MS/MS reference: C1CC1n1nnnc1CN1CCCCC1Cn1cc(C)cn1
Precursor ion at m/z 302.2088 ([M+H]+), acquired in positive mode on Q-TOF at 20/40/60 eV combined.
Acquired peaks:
(82.065, 32)|(110.097, 100)|(192.150, 93)|(302.209, 5)
Collision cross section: 171.6
